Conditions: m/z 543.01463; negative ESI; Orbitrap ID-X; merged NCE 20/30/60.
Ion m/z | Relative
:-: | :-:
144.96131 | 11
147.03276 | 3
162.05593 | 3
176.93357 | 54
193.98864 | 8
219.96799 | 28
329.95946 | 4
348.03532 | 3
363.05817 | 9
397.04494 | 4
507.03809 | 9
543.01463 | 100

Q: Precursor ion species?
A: [M-H]-
Q: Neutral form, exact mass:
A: 544.0238
Q: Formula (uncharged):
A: C23H17Cl2F3N2O4S
Q: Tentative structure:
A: COc1cc2c(cc1OC)CN(C(=O)c1c(Sc3c(Cl)cccc3Cl)cc(C(F)(F)F)[nH]c1=O)C2
